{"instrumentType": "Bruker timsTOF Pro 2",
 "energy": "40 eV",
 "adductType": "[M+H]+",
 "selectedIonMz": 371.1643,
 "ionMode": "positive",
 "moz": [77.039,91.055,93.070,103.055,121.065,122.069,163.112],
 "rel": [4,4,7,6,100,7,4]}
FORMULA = C17H26N2O5S
GROUPS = carboxylic acid; sulfonamide; benzene ring; piperidine
SMILES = CC(C)Oc1ccc(CCNS(=O)(=O)N2CCC(C(=O)O)CC2)cc1
